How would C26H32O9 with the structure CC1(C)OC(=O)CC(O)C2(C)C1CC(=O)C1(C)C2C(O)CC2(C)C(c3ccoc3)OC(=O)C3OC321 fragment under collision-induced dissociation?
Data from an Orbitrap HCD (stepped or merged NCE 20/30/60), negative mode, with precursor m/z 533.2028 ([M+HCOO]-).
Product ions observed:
115.040,"100" <C5H7O3-> / 59.013,"80" <C2H3O2-> / 445.186,"73" <C24H29O8-> / 129.055,"52" <C6H9O3-> / 44.998,"45" <CHO2-> / 427.174,"42" <C24H27O7-> / 533.200,"29" / 383.185,"24" <C23H27O5-> / 329.138,"23" <C19H21O5-> / 487.197,"22" <C26H31O9-> / 169.087,"21" <C9H13O3-> / 331.116,"17"
